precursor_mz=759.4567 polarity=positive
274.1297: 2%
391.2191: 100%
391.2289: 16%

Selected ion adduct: [2M+Na]+. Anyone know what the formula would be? C20H28N6O. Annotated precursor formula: C40H56N12NaO2+. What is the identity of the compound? 4,5-dimethyl-6-[(3R)-3-{[2-methyl-1-(pyridin-2-yl)propyl]amino}pyrrolidin-1-yl]pyrimidine-2-carboxamide. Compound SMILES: CC(C)C(NC1CCN(c2nc(C(N)=O)nc(C)c2C)C1)c1ccccn1. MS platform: Bruker timsTOF Pro 2. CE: 40 eV. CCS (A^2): 274.6.
